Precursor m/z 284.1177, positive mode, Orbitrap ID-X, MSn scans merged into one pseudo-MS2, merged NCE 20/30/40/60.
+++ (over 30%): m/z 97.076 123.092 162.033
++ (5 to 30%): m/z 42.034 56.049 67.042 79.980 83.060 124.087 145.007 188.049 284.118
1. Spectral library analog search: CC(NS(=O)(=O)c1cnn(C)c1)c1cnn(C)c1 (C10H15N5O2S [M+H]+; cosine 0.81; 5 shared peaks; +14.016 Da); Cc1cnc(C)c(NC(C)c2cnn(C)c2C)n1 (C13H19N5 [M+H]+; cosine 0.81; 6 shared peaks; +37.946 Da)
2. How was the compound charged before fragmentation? [M+H]+
3. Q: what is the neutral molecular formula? C11H17N5O2S
4. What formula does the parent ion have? C11H18N5O2S+
5. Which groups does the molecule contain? sulfonamide; pyrazole
6. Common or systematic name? N-[1-(1,5-dimethyl-1H-pyrazol-4-yl)ethyl]-1-methyl-1H-pyrazole-4-sulfonamide
7. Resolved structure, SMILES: Cc1c(C(C)NS(=O)(=O)c2cnn(C)c2)cnn1C
